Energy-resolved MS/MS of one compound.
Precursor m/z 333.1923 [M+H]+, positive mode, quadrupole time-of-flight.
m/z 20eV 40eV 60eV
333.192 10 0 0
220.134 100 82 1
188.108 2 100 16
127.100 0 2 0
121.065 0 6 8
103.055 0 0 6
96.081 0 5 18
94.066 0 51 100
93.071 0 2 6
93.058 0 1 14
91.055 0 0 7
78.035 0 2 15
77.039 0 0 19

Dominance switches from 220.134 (C13H18NO2+) to 94.066 (C6H8N+) across the collision energy range.
1. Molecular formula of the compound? C17H24N4O3
2. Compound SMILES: CCn1c(C2CC(OC)CN2CCOc2ccccc2)n[nH]c1=O
3. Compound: 4-ethyl-3-[(2S,4S)-4-methoxy-1-(2-phenoxyethyl)pyrrolidin-2-yl]-4,5-dihydro-1H-1,2,4-triazol-5-one
